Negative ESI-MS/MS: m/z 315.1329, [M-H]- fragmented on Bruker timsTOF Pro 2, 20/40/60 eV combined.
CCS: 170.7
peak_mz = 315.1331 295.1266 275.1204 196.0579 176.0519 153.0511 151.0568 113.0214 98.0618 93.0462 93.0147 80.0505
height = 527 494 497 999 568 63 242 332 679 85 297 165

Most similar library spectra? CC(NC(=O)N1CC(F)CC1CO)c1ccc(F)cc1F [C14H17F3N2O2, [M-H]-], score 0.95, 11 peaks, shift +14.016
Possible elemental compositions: C15H19F3N2O2 (+1.0 ppm), C8H19F3N8S (-1.2 ppm), C14H25N2O2PS (+8.7 ppm), C10H26ClN4O3P (-9.3 ppm); 43 CHNOPSFCl formulas within 10 ppm
Proposed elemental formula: C15H19F3N2O2
Q: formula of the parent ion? C15H18F3N2O2-
Annotate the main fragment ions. 196.0579 C10H8F2NO-; 176.0519 C10H7FNO-; 98.0618 C5H8NO-
Functional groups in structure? alcohol; urea; benzene ring; pyrrolidine; aryl fluoride
Output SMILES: Fc1cc(F)ccc1C(CC)NC(=O)N1CC(F)CC1CO
Which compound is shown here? N-[1-(2,4-difluorophenyl)propyl]-4-fluoro-2-(hydroxymethyl)pyrrolidine-1-carboxamide
